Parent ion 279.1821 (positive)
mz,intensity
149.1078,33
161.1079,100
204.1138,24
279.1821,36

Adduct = [M+H]+
Formula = C14H22N4O2
Fragments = 204.1138 C11H14N3O+, 161.1079 C10H13N2+, 149.1078 C9H13N2+
Smiles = CC(CO)NC(=O)NCc1ccc(N2CCCC2)nc1
Name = 3-(1-hydroxypropan-2-yl)-1-{[6-(pyrrolidin-1-yl)pyridin-3-yl]methyl}urea
Instrument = Bruker timsTOF Pro 2
Collision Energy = 20 eV
Ccs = 172.5
